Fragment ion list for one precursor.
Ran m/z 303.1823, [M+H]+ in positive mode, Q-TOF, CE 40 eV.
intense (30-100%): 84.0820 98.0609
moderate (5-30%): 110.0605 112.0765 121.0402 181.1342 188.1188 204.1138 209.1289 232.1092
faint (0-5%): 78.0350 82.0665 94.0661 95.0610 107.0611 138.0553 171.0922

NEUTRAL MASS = 302.1743
PRECURSOR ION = C16H23N4O2+
FORMULA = C16H22N4O2
RDBE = 8
SMILES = O=C(Nc1cccnc1)C1CCCN(C(=O)N2CCCC2)C1
